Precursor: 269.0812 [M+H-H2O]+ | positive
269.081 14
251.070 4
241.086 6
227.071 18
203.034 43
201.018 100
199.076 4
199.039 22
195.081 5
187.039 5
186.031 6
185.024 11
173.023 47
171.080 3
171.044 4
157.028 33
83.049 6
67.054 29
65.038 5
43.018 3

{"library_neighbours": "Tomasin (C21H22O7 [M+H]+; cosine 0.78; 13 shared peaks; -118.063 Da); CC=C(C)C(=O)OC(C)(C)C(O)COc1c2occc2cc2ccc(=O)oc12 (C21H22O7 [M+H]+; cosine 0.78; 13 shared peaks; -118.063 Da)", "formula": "C16H14O5", "np_class": "Shikimates and Phenylpropanoids > Coumarins", "smiles": "CC1(C)OC1COc1c2occc2cc2ccc(=O)oc12", "name": "Heraclenin", "instrument": "Orbitrap ID-X", "collision_energy": "NCE 30"}
